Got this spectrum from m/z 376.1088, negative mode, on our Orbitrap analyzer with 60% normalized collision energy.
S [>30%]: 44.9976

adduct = [M+HCOO]-
formula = C15H17N5O2S
name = 1-[4-AMINO-3-(PYRIDIN-2-YL)-1,2-THIAZOLE-5-CARBONYL]PIPERIDINE-4-CARBOXAMIDE
smiles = NC(=O)C1CCN(C(=O)c2snc(-c3ccccn3)c2N)CC1
